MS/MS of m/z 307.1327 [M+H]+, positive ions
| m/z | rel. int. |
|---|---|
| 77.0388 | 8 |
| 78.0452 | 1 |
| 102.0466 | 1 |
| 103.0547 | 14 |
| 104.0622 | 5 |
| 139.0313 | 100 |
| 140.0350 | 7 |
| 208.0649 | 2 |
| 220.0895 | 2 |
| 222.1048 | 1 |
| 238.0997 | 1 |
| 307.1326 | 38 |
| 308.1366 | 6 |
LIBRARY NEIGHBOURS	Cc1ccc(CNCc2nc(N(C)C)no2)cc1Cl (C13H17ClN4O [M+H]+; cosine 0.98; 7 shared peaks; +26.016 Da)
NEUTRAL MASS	306.1247
CANDIDATE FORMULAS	C15H19ClN4O (+2.2 ppm), C13H24ClN2O2P (-3.2 ppm), C13H23O6P (+7.2 ppm), C12H19FN2O6 (+8.8 ppm); 42 CHNOPSFCl formulas within 10 ppm
FORMULA	C15H19ClN4O
DIAGNOSTIC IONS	77.0388 = phenyl
SMILES	Cc1cc(CN2CCC(O)(Cn3ccnn3)C2)ccc1Cl
INSTRUMENT	Bruker timsTOF Pro 2
COLLISION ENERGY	20/40/60 eV combined
CCS	170.7
